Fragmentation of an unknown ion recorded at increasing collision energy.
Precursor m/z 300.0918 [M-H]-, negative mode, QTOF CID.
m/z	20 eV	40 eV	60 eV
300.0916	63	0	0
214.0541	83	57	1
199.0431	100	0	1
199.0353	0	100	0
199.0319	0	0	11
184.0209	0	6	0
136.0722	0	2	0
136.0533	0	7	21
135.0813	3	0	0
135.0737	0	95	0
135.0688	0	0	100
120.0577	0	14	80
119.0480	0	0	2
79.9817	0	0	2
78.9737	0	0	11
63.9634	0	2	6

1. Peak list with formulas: 214.0541 C9H12NO3S-, 199.0431 C9H11O3S-, 199.0319 C8H9NO3S-, 120.0577 C8H8O-, 78.9737 HNO2S-
2. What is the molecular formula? C13H19NO5S
3. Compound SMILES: COc1cc(C)c(S(=O)(=O)NC(C)(C)C(=O)O)cc1C
